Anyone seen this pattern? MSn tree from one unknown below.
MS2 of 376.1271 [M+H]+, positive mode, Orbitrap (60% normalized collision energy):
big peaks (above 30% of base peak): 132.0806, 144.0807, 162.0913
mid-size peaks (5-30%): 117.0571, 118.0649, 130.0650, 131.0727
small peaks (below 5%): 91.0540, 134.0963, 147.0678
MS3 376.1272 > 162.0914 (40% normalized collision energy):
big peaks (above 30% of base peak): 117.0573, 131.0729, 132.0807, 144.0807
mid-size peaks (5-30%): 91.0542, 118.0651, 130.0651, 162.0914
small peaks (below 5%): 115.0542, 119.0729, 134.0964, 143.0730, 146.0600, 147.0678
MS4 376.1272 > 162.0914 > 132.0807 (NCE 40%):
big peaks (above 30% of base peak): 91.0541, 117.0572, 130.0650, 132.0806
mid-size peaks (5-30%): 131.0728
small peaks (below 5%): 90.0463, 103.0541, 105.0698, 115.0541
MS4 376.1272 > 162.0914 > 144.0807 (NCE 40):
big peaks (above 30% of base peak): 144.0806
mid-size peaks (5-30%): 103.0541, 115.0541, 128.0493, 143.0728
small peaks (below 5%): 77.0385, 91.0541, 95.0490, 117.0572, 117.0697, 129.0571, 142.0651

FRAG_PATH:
C19H17F3N3O2+ -(C9H5F3N2O)-> C10H12NO+ -(CH2O)-> C9H10N+
C19H17F3N3O2+ -(C9H5F3N2O)-> C10H12NO+ -(H2O)-> C10H10N+
Which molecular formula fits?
C19H16F3N3O2
2D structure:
OCC1CN(Cc2nc(-c3cccc(C(F)(F)F)c3)no2)c2ccccc21
Identify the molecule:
[1-({3-[3-(trifluoromethyl)phenyl]-1,2,4-oxadiazol-5-yl}methyl)-2,3-dihydro-1H-indol-3-yl]methanol
